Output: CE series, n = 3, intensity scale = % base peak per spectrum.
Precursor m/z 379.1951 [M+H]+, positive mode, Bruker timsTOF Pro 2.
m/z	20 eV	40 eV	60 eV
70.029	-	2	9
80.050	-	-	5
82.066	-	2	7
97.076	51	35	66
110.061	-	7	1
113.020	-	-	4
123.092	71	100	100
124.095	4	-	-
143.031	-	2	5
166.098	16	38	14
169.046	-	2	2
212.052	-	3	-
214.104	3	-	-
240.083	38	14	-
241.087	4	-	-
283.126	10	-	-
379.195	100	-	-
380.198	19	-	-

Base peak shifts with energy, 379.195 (C19H25F2N4O2+) first, then 123.092 (C7H11N2+) at the top of the ramp.
- Key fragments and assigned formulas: 240.083 C12H12F2NO2+; 166.098 C8H12N3O+; 123.092 C7H11N2+; 97.076 C5H9N2+
- Write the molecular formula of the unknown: C19H24F2N4O2
- Structure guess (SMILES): Cn1ncc(C(C)NC(=O)N2CCC(Oc3ccc(F)cc3F)CC2)c1C
